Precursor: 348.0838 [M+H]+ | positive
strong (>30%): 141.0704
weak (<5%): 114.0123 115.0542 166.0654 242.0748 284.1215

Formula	C16H17N3O2S2
Fragments	141.0704 C11H9+
Smiles	CCCNc1nnc(S(=O)(=O)Cc2cccc3ccccc23)s1
Instrument	Bruker timsTOF Pro 2
Collision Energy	40 eV
Ccs	174.4
